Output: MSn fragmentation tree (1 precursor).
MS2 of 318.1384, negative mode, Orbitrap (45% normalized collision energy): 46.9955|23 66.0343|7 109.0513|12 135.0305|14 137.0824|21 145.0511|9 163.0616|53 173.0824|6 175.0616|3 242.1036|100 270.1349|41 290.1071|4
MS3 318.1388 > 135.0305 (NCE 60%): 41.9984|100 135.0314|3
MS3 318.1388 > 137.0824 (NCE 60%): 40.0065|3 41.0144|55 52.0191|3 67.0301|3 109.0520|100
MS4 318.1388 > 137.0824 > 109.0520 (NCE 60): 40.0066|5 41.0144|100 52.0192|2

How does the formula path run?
C15H20N5OS- -(C10H17NS)-> C5H3N4O-
C15H20N5OS- -(C9H11NOS)-> C6H9N4- -(C2H4)-> C4H5N4-
Adduct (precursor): [M-H]-
Provide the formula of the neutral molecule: C15H21N5OS
SMILES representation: [nH]1nc(NC(=O)C(CCSC)n2cccc2)nc1C1CCC1
